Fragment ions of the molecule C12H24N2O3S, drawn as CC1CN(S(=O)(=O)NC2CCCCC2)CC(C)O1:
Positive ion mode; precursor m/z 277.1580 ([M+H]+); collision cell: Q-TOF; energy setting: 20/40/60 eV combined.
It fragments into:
MZ	intensity
70.066	2
83.086	7
96.081	8
98.097	31
112.076	6
114.092	36
116.107	35
177.070	6
178.054	72
195.080	100
277.158	11
CCS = 163.5
